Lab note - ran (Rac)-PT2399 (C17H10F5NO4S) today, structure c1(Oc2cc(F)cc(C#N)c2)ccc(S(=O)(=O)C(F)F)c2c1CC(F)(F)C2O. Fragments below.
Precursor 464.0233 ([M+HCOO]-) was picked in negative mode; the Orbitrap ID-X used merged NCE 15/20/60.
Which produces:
(136.0199,64) "C7H3FNO-" | (145.0291,2) | (163.0197,18) "C9H4FO2-"
(216.0447,2) | (236.0508,8) | (244.0395,19)
(262.0499,2) | (263.0378,2) | (264.0455,16)
(282.0362,5) "C16H6F2NO2-" | (284.0517,12) "C16H8F2NO2-" | (347.0054,6)
(348.0127,49) | (368.0191,31) | (398.0096,100)
(418.0158,5) "C17H9F5NO4S-"
